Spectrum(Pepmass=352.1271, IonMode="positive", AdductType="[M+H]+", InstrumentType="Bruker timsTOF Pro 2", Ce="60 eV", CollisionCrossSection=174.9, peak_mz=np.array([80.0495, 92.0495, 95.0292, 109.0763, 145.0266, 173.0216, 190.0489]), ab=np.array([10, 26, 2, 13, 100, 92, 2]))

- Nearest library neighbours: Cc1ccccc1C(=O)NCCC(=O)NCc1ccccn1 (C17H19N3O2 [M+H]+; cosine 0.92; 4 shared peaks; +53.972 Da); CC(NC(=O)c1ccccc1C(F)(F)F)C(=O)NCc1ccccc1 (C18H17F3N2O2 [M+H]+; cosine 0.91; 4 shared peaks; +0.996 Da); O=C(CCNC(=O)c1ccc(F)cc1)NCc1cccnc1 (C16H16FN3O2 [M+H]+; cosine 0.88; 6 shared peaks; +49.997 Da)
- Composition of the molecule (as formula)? C17H16F3N3O2
- how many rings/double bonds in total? 10
- Structure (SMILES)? O=C(CCNC(=O)c1ccc(C(F)(F)F)cc1)NCc1cccnc1
